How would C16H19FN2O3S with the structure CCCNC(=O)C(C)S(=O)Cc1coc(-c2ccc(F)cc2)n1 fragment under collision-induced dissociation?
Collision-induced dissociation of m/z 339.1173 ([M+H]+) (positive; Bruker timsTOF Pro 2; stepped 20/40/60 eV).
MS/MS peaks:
95.030(2) C6H4F+; 101.039(23); 121.045(100); 122.044(15); 123.025(6); 129.045(2); 146.064(11) C6H12NOS+; 148.057(26) C9H7FN+;
176.051(57) C10H7FNO+; 180.028(3) C9H7FNS+; 194.062(3); 208.023(7) C10H7FNOS+; 226.034(18) C10H9FNO2S+; 321.108(5) C16H18FN2O2S+
CCS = 175.7
